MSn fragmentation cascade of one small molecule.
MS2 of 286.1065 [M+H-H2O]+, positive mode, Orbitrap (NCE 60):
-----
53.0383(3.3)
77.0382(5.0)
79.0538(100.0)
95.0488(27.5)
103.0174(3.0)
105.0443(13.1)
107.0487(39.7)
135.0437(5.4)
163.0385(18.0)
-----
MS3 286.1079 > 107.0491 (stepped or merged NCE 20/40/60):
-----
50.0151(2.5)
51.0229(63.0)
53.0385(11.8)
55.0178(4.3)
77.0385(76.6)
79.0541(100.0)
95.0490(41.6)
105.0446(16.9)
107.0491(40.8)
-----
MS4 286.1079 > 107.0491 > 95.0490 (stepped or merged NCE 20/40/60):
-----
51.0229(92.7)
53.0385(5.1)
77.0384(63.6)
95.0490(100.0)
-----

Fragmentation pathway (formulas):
C16H16NO4+ -(C9H9NO3)-> C7H7O+ -(C)-> C6H7O+
Formula: C16H17NO5
Smiles: COC(=O)c1ccc(C(=O)NCCC(O)c2ccco2)cc1
